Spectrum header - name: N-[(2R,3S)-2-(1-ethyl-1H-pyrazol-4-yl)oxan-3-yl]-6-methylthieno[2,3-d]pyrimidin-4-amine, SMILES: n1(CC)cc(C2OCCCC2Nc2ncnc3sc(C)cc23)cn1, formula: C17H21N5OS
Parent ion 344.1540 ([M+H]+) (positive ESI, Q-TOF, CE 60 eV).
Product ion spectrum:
81.0447(60.9%) C4H5N2+
95.0240(5.8%) C4H3N2O+
95.0605(10.0%) C5H7N2+
109.0762(100.0%) C6H9N2+
123.0548(5.8%) C6H7N2O+
123.0922(28.6%) C7H11N2+
137.0719(6.4%) C7H9N2O+
149.0176(27.3%) C7H5N2S+
151.0873(16.6%) C8H11N2O+
166.0437(23.8%) C7H8N3S+
179.1177(7.8%) C10H15N2O+
